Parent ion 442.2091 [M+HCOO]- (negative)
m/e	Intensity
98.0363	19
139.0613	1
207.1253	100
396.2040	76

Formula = C21H27N5O3
Precursor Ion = C22H28N5O5-
Smiles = c1ccc2c(c1CNC(=O)N1CCC(C3CC3)C1c1n[nH]c(=O)n1C)CCOC2
Instrument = Bruker timsTOF Pro 2
Collision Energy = 20/40/60 eV combined
Ccs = 199.0
